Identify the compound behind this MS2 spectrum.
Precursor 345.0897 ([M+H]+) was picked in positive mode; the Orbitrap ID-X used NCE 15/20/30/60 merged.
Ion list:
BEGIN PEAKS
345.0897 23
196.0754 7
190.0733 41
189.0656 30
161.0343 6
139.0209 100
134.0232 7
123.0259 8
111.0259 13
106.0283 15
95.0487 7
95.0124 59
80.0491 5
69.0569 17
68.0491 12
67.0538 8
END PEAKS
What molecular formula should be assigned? C17H16N2O4S. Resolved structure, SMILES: Cc1ccc(S(=O)(=O)c2nc(-c3ccco3)oc2NC2CC2)cc1.
